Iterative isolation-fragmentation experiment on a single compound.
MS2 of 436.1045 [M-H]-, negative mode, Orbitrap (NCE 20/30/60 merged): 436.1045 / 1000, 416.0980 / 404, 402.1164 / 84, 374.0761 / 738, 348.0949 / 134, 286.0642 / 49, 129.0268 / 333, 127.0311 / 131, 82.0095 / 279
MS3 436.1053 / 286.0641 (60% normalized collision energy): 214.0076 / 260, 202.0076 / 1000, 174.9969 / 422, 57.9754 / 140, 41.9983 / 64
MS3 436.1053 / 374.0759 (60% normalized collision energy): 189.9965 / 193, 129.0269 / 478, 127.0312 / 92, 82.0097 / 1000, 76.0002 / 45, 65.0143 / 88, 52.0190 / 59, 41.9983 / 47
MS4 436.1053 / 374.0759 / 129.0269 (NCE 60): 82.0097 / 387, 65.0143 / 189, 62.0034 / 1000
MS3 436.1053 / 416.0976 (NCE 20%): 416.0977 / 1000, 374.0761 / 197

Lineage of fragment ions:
C19H17F3N5O2S-, minus CH3FN2 gives C18H14F2N3O2S-, minus C13H11NO2S gives C5H3F2N2-
C19H17F3N5O2S-, minus FH gives C19H16F2N5O2S-
What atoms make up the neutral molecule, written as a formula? C19H18F3N5O2S
Propose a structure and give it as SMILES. CC1OCC2(c3cc(NC(=O)c4cnc(C(F)F)cn4)ccc3F)N=C(N)SCC12
What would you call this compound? Elenbecestat
